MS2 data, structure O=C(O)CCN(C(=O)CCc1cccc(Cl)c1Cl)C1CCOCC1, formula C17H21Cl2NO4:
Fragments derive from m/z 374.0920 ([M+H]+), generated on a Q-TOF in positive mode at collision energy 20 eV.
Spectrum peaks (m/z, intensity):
90.0553 4 C3H8NO2+
102.0553 2 C4H8NO2+
114.0916 17 C6H12NO+
156.1020 5 C8H14NO2+
172.9922 15 C8H7Cl2+
174.1128 100 C8H16NO3+
200.9871 8 C9H7Cl2O+
272.0241 15 C12H12Cl2NO2+
290.0350 15 C12H14Cl2NO3+
314.0709 3 C15H18Cl2NO2+
356.0818 21 C17H20Cl2NO3+
374.0928 19 C17H22Cl2NO4+
